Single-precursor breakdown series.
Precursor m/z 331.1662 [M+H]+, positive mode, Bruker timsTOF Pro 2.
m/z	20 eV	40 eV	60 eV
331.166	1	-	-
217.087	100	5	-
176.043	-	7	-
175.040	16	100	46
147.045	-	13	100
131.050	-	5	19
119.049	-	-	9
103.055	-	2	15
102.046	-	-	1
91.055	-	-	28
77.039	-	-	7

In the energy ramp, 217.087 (C13H13O3+) starts as the base peak and 147.045 (C9H7O2+) ends as it.
FRAGMENTS: 217.087 C13H13O3+, 175.040 C10H7O3+, 147.045 C9H7O2+, 131.050 C9H7O+, 103.055 C8H7+, 91.055 C7H7+
FORMULA: C18H22N2O4
SMILES: CCCOc1ccc2c(c1)OCC(C(=O)N1CCC(C(N)=O)C1)=C2
